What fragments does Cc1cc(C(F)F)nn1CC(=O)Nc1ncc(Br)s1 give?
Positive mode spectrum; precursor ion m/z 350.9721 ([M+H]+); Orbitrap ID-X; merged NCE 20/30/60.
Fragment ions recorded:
30-100%: 71.0287,98.0396 [C5H5FN+],123.0548 [C6H7N2O+],145.0569 [C6H7F2N2+],153.0457 [C7H6FN2O+],173.0521 [C7H7F2N2O+],178.9272 [C3H4BrN2S+],330.9660 [C10H9BrFN4OS+]
